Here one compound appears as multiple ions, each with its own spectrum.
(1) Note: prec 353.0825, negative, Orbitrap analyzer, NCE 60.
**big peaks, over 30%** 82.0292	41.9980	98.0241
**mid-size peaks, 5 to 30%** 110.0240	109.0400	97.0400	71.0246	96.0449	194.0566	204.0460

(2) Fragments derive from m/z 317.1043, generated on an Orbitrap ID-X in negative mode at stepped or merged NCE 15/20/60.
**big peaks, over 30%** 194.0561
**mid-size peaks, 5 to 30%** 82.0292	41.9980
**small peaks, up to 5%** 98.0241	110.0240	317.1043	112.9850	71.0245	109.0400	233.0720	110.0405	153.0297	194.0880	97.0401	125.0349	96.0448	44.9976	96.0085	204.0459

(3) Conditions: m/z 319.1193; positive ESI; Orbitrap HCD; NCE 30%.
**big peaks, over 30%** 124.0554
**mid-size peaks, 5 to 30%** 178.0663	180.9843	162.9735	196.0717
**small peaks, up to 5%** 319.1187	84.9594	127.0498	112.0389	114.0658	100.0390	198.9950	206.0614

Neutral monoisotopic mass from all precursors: 318.1131 from 353.0825 as [M+Cl]-, 318.1116 from 317.1043 as [M-H]-, 318.1120 from 319.1193 as [M+H]+.
- Which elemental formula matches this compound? C15H15FN4O3
- Major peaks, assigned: from the [M-H]- precursor, 194.0561 C8H8N3O3-, 110.0240 C5H4NO2-, 98.0241 C4H4NO2-, 82.0292 C4H4NO-, 41.9980 CNO-
- Translate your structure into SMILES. Cc1noc(CNC(=O)C2CC(=O)N(c3ccc(F)cc3)C2)n1
